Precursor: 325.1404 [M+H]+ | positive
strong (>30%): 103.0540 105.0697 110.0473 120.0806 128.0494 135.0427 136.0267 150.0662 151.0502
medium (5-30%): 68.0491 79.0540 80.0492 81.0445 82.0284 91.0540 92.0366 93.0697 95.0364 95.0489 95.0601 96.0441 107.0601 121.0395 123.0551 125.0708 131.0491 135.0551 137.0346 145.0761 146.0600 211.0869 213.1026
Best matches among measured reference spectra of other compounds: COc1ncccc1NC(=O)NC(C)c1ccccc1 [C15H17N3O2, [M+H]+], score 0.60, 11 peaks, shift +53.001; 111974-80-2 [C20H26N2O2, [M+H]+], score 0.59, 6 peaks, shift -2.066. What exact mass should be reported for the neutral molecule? 324.1335. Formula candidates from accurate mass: C16H16N6O2 (-1.1 ppm), C15H26ClFO2S (+1.6 ppm), C21H18F2O (+1.7 ppm), C18H19F3O2 (-1.8 ppm), C11H16F4N6O (+2.9 ppm); 24 CHNOPSFCl formulas within 5 ppm. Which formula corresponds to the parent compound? C16H16N6O2. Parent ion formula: C16H17N6O2+. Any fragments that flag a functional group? 91.0540 = benzyl/tropylium. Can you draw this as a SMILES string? O(C)c1ncccc1NC(=O)C(Cc1ccccc1)n1cnnn1. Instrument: Orbitrap ID-X. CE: NCE 60.
